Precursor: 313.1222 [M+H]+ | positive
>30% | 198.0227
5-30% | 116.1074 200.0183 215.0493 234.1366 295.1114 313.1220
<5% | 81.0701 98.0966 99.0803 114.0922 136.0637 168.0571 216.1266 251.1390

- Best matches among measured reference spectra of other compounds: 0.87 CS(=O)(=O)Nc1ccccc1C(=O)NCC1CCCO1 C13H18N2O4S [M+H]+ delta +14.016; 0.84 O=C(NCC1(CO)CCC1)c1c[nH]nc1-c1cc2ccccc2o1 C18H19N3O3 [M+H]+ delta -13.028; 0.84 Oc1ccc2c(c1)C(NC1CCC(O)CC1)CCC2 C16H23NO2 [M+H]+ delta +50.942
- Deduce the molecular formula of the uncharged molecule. C14H20N2O4S
- Peak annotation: 295.1114 C14H19N2O3S+, 234.1366 C13H18N2O2+, 215.0493 C8H11N2O3S+, 198.0227 C8H8NO3S+, 116.1074 C6H14NO+, 98.0966 C6H12N+, 81.0701 C6H9+
- Predicted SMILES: CS(=O)(=O)Nc1ccccc1C(=O)NC1CCC(O)CC1
- Instrument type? Bruker timsTOF Pro 2
- CE: 20 eV
- CCS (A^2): 173.1
